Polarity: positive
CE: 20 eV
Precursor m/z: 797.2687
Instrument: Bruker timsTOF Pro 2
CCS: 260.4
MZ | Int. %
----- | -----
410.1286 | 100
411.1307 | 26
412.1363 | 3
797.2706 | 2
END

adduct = [2M+Na]+
formula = C20H19F2N3O3
fragments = 410.1286 C20H19F2N3NaO3+
